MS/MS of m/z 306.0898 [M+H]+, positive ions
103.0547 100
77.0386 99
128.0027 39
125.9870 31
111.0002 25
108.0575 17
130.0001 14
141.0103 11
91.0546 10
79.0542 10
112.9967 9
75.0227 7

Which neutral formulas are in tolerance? C11H19ClF3NOS (-0.9 ppm), C16H16ClNO3 (+2.1 ppm), C17H11N3O3 (+8.1 ppm), C11H22ClF2NS2 (-8.2 ppm); 54 CHNOPSFCl formulas within 10 ppm. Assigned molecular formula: C16H16ClNO3. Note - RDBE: 9. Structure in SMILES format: C(O)C(NC(=O)c1ccc(Cl)c(OC)c1)c1ccccc1. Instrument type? Bruker timsTOF Pro 2. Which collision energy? 60 eV. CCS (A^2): 173.1.
